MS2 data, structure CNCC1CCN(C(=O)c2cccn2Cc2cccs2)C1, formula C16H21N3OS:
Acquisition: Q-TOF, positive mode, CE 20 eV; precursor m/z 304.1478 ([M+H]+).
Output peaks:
| m/z | rel. int. | ion |
|---|---|---|
| 97.0112 | 280 | C5H5S+ |
| 115.1239 | 76 | C6H15N2+ |
| 141.1032 | 561 | C7H13N2O+ |
| 190.0328 | 999 | C10H8NOS+ |
| 304.1484 | 702 | C16H22N3OS+ |
Collision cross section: 161.7
